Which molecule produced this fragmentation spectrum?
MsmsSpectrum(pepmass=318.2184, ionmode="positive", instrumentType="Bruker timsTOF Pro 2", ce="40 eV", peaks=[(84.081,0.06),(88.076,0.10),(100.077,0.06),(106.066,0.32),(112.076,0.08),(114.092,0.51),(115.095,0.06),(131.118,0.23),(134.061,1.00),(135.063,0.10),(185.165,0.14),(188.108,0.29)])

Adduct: [M+H]+
Neutral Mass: 317.2103
Diagnostic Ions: 100.077 = methylene-morpholinium
Formula: C18H27N3O2
Rdbe: 7
Groups: amide; tertiary amine; pyridine; morpholine
Smiles: Cc1ccc(CC(=O)N(CC2CC2)CC2CN(C)CCO2)cn1
